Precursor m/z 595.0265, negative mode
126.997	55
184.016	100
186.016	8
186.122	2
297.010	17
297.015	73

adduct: [2M-H]-
neutral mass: 298.0179
formula: C12H11ClN2O3S
smiles: O=C(COc1ccccc1Cl)NCc1csc(=O)[nH]1
instrument: Bruker timsTOF Pro 2
collision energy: 40 eV
ccs: 221.0
